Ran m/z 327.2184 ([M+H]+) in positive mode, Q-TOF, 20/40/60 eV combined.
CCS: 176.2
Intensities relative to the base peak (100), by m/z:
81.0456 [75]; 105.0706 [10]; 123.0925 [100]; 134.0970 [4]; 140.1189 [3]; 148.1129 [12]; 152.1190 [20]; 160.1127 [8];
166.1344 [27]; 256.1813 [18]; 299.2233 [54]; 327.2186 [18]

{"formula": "C19H26N4O", "smiles": "CC(C)n1ccc(CN2CCCNC(=O)C2Cc2ccccc2)n1"}
